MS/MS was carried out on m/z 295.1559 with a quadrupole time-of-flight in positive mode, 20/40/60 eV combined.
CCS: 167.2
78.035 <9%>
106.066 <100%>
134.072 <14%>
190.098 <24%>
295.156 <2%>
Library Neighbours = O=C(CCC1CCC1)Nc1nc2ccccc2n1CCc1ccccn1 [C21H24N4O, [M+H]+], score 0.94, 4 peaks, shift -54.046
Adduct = [M+H]+
Formula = C17H18N4O
Fragments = 190.098 C10H12N3O+, 134.072 C7H8N3+, 106.066 C7H8N+
Smiles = c1cccc2nc(NC(=O)CC)n(CCc3ccccn3)c12
